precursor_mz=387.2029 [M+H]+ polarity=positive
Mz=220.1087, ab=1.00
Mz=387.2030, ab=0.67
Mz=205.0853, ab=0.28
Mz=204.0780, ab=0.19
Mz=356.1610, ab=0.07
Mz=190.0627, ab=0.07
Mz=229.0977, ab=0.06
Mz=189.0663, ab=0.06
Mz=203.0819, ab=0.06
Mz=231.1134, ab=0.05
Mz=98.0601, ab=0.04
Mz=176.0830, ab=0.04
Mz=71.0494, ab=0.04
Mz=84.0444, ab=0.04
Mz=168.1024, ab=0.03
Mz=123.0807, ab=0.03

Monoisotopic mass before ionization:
386.1954
Possible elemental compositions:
C20H26N4O4 (+0.6 ppm), C16H31FO9 (+1.1 ppm), C16H33F2N2O2PS (-3.2 ppm), C17H36ClO5P (-8.5 ppm), C25H26N2O2 (-9.9 ppm); 77 CHNOPSFCl formulas within 10 ppm
Molecular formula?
C20H26N4O4
Substructure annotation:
amide, lactam, pyridine
Structure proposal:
Cc1noc2nc(C(C)C)cc(C(=O)NC3CCC(=O)NC3C3CCCO3)c12
Instrument:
Bruker timsTOF Pro 2
CE:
20/40/60 eV combined
CCS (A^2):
198.9
